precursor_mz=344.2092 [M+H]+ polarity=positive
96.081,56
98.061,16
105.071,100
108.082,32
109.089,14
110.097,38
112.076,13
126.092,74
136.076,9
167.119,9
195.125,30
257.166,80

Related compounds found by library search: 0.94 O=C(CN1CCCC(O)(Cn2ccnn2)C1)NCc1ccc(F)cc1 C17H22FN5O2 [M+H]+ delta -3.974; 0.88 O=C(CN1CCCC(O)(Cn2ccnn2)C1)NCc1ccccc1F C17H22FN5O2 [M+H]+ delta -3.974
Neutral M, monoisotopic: 343.2008
Candidate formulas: C18H25N5O2 (+3.2 ppm), C14H30FNO7 (+3.8 ppm), C10H30ClN9S (-4.1 ppm), C15H29N5O2S (-6.6 ppm); 27 CHNOPSFCl formulas within 10 ppm
What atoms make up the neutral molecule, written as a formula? C18H25N5O2
Inferred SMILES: Cc1cccc(CNC(=O)CN2CCCC(O)(Cn3ccnn3)C2)c1
Instrument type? Bruker timsTOF Pro 2
Collision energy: 40 eV
Collision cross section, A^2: 188.8
